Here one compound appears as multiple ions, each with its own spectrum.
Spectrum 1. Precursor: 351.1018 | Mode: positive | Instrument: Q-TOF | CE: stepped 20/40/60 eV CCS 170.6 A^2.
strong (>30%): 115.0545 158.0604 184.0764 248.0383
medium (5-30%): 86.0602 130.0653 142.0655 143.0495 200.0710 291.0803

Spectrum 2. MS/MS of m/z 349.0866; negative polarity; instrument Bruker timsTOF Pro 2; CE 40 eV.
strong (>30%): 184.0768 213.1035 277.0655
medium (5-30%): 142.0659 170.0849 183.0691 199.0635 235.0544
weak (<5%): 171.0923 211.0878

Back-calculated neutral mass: 350.0945 from 351.1018 as [M+H]+, 350.0939 from 349.0866 as [M-H]-.
formula	C16H18N2O5S
fragments	from the [M+H]+ precursor, 291.0803 C14H15N2O3S+, 248.0383 C12H10NO3S+, 184.0764 C12H10NO+, 142.0655 C10H8N+, 86.0602 C4H8NO+
smiles	CC(=O)Nc1ccc(S(=O)(=O)N(C)CCC(=O)O)c2ccccc12
name	3-(N-methyl-4-acetamidonaphthalene-1-sulfonamido)propanoic acid
